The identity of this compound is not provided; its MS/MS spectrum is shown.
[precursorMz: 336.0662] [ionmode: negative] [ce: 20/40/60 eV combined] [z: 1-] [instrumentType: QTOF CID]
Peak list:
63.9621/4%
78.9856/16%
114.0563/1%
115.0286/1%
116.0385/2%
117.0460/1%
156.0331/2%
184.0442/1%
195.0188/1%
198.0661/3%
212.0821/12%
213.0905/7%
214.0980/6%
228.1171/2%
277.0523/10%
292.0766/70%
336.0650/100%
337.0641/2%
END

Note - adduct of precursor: [M-H]-. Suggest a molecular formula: C14H15N3O5S. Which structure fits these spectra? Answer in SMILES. CS(=O)(=O)c1nc(C(=O)N2CCCC2C(=O)O)c2ccccn12.
